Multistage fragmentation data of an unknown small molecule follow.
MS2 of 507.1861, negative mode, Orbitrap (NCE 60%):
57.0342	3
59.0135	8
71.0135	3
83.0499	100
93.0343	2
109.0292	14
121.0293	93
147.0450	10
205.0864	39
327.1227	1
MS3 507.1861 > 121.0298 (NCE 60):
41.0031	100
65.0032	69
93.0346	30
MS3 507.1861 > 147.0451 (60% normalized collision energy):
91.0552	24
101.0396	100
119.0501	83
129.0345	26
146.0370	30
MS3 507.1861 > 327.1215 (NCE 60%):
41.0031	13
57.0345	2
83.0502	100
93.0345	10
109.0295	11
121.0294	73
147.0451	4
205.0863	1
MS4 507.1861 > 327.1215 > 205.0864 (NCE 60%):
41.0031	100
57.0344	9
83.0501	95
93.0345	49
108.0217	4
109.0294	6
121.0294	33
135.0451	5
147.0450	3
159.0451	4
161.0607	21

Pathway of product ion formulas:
C25H31O11- -(C18H26O9)-> C7H5O2-
C25H31O11- -(C16H24O9)-> C9H7O2-
C25H31O11- -(C6H12O6)-> C19H19O5- -(C7H6O2)-> C12H13O3-
1. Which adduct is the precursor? [M-H]-
2. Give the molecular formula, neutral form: C25H32O11
3. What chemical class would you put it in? Diarylheptanoids / Linear diarylheptanoids
4. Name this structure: Hirsutanonol5-O-glucoside
5. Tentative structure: O=C(CCc1ccc(O)c(O)c1)CC(CCc1ccc(O)c(O)c1)OC1OC(CO)C(O)C(O)C1O
